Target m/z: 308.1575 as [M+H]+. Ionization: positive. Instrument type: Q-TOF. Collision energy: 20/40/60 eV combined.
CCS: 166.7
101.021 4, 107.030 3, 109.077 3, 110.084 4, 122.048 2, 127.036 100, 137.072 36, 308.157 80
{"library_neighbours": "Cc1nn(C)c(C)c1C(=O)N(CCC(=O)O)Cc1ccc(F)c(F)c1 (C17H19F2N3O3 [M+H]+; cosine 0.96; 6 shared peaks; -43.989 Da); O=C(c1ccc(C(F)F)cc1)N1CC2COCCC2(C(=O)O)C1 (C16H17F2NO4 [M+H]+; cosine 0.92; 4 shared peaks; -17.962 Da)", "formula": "C16H19F2N3O", "fragments": "137.072 C7H9N2O+; 127.036 C7H5F2+; 110.084 C6H10N2+", "smiles": "CCN(Cc1c(F)cccc1F)C(=O)c1c(C)nn(C)c1C"}
